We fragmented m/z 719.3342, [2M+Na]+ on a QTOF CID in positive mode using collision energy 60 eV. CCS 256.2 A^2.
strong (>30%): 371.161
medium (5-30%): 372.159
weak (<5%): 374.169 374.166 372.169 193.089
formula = C15H28N2O5S
fragments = 371.161 C15H28N2NaO5S+
rdbe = 3
smiles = C1CCCC(COC(C)C(=O)N2CCN(S(C)(=O)=O)C(C)C2)O1
